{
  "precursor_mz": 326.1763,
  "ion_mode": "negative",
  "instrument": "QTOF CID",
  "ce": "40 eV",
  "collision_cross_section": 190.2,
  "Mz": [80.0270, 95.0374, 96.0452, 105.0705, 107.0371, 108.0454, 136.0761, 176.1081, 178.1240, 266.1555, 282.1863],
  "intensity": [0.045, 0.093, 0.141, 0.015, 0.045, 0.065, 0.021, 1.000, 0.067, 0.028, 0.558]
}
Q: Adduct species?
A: [M-H]-
Q: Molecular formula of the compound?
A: C20H25NO3
Q: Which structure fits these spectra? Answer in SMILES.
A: CC(c1ccccc1)C1CCCCCN1Cc1cc(C(=O)O)co1
